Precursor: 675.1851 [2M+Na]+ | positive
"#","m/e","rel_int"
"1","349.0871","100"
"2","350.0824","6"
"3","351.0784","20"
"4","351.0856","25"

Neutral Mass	326.0968
Formula	C14H19ClN4OS
Precursor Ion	C28H38Cl2N8NaO2S2+
Instrument	Bruker timsTOF Pro 2
Collision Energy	20 eV
Ccs	241.9
